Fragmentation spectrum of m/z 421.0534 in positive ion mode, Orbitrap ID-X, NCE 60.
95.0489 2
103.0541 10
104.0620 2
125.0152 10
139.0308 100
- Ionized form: [M+H]+
- Possible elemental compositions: C20H18Cl2N2O2S (-1.1 ppm), C11H21F4O6PS2 (+1.9 ppm), C21H19Cl2O3P (+2.9 ppm), C14H20F3O5PS2 (+4.6 ppm); 164 CHNOPSFCl formulas within 5 ppm
- Molecular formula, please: C20H18Cl2N2O2S
- Peak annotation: 139.0308 C8H8Cl+; 125.0152 C7H6Cl+; 103.0541 C8H7+
- Which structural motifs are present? tertiary amine; nitro; benzene ring; thiophene; aryl chloride
- Inferred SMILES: c1cc(CN(Cc2ccc([N+](=O)[O-])s2)Cc2ccc(Cl)cc2C)ccc1Cl
